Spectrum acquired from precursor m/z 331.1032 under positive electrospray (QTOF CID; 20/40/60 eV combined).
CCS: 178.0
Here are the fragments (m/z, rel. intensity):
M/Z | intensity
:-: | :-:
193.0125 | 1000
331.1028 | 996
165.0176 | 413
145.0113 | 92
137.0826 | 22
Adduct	[M+H]+
Formula	C16H15FN4OS
Smiles	Cc1c(C(=O)N2CCn3c(C)nnc3C2)sc2cccc(F)c12
